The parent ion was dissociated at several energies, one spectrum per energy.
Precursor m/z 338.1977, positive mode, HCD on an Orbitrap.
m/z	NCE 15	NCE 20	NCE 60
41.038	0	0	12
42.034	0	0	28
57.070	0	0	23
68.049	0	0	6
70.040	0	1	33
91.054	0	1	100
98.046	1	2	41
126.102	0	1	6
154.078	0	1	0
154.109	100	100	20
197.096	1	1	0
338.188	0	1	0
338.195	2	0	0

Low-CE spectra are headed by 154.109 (C6H12N5+); high-CE spectra are headed by 91.054 (C7H7+).
Q: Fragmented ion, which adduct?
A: [M+H]+
Q: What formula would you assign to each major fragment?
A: 154.109 C6H12N5+; 98.046 C2H4N5+; 91.054 C7H7+; 57.070 C4H9+; 41.038 C3H5+
Q: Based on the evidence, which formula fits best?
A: C19H23N5O
Q: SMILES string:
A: CCCCn1nnc(NCc2ccc(OCc3ccccc3)cc2)n1
